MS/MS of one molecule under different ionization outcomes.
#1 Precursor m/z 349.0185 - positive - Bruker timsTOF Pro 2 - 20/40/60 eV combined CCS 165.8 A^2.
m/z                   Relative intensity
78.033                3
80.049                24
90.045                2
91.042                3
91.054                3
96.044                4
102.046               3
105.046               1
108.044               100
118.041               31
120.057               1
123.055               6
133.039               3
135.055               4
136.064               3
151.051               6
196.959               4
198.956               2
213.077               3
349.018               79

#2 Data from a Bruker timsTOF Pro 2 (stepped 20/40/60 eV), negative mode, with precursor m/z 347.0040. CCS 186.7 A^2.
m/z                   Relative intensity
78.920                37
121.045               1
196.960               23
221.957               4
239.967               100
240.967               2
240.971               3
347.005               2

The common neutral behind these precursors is 348.0112 from 349.0185 as [M+H]+; 348.0113 from 347.0040 as [M-H]-.
Which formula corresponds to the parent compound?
C15H13BrN2O3
What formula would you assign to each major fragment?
from the [M-H]- precursor, 239.967 C9H7BrNO2-; 221.957 C9H5BrNO-; 196.960 C8H6BrO-; 78.920 Br-
SMILES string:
O=C(NCc1ccc(O)nc1)C1Cc2cc(Br)ccc2O1
